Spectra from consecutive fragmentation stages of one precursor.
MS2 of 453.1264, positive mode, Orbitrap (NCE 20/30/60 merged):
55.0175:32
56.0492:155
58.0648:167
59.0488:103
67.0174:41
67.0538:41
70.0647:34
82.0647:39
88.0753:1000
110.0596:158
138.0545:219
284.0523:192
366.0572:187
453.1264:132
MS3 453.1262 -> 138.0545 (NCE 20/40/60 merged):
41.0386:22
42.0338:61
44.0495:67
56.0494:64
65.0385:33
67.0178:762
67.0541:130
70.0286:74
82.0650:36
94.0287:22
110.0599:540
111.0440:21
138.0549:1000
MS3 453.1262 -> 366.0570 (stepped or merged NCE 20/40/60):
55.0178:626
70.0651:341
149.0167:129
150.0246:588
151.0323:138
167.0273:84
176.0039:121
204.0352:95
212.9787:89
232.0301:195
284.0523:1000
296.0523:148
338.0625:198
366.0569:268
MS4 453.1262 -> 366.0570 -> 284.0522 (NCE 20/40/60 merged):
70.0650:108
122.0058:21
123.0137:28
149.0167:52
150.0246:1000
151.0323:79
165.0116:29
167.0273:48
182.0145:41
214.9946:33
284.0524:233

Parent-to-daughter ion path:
C19H25N4O5S2+ -(C12H17N3O3S2)-> C7H8NO2+
C19H25N4O5S2+ -(C4H9NO)-> C15H16N3O4S2+ -(C4H2O2)-> C11H14N3O2S2+
Ionized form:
[M+H]+
Chemical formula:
C19H24N4O5S2
Please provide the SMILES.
N1(CCOC)CC(C(=O)Nc2nc3ccc(S(=O)(=O)N4CCCC4)cc3s2)CC1=O
